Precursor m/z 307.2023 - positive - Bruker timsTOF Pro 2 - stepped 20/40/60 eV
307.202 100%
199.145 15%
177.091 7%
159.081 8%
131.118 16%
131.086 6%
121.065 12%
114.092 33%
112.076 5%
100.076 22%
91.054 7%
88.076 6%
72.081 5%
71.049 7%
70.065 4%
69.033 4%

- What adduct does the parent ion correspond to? [M+H]+
- Molecular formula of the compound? C17H26N2O3
- Telltale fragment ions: 100.076 = methylene-morpholinium
- Rings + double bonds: 6
- Substructures: amide, tertiary amine, benzene ring, morpholine
- Annotated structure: Cc1ccccc1OCCCC(=O)NCC1CN(C)CCO1
